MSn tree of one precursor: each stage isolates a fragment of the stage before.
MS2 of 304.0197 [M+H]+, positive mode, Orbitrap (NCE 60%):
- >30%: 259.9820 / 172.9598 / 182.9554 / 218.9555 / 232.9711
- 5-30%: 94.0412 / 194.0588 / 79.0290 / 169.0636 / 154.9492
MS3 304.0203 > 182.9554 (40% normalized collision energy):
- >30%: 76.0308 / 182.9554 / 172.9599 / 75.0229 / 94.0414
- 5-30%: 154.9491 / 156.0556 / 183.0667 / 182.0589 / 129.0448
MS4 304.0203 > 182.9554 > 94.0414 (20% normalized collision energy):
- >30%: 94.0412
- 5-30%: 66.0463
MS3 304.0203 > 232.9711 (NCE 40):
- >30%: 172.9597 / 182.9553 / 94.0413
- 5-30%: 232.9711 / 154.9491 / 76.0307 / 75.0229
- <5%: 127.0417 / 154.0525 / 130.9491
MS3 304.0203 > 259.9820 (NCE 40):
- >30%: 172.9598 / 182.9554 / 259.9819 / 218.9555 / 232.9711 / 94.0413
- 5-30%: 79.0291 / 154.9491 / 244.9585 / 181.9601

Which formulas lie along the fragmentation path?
C12H11BrN5+ -(CH4N2)-> C11H7BrN3+
FORMULA	C12H10BrN5
SMILES	CNc1ncnc2c1cnn2-c1cccc(Br)c1
